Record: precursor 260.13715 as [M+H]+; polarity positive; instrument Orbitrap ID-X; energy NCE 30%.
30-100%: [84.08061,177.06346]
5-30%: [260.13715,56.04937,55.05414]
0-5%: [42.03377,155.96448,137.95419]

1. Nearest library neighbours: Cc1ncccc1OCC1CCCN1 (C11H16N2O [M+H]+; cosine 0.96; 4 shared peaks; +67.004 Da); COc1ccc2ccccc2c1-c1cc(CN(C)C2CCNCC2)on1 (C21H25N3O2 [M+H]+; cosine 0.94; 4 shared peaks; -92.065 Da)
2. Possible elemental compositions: C12H16F3N3 (+0.9 ppm), C7H14FN9O (-2.6 ppm), C9H17F4N3O (-3.5 ppm); 4 CHNOPSFCl formulas within 5 ppm
3. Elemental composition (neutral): C12H16F3N3
4. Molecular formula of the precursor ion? C12H17F3N3+
5. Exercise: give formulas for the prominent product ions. 177.06346 C7H8F3N2+; 84.08061 C5H10N+; 56.04937 C3H6N+; 55.05414 C4H7+
6. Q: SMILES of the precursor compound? CN(c1ccnc(C(F)(F)F)c1)C1CCNCC1
